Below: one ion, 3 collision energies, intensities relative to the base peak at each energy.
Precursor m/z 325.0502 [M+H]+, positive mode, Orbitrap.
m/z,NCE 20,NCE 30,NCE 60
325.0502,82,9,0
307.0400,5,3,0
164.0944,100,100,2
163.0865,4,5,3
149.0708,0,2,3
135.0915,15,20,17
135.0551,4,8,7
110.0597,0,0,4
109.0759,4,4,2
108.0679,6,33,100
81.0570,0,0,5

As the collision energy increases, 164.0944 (C9H12N2O+) gives way to 108.0679 (C6H8N2+) as the dominant ion.
1. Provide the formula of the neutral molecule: C15H14Cl2N2O2
2. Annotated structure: Clc1ccc(OC(C)C(=O)Nc2cc(C)ccn2)c(Cl)c1
